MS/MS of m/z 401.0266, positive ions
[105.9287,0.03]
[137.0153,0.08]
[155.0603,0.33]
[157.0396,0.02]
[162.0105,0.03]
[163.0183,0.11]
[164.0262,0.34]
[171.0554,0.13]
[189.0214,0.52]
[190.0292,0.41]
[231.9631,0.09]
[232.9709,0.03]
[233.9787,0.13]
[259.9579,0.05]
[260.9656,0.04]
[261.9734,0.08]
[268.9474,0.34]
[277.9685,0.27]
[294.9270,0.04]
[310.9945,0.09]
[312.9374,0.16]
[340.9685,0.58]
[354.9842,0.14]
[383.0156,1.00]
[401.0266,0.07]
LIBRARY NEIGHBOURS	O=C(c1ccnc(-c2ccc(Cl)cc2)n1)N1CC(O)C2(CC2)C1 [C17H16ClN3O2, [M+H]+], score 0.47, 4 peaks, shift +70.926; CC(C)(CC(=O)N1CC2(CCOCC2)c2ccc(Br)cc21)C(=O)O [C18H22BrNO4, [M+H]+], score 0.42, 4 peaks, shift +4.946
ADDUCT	[M+H]+
NEUTRAL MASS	400.0189
FORMULA	C16H18BrClN2O3
FRAGMENTS	383.0156 C16H17BrClN2O2+; 354.9842 C14H13BrClN2O2+; 340.9685 C13H11BrClN2O2+; 312.9374 C11H7BrClN2O2+; 310.9945 C13H13BrClN2+; 294.9270 C11H5BrClN2O+; 277.9685 C11H7BrN2O2+; 268.9474 C10H7BrClN2+
NEUTRAL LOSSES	H2O (water) to 383.0156, C2H6O (ethanol) to 354.9842
SMILES	CCOC(=O)c1nc(Br)n(C(C)C)c1C(O)c1ccc(Cl)cc1
INSTRUMENT	Orbitrap ID-X, MSn scans merged into one pseudo-MS2
COLLISION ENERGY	merged NCE 15/20/40/60
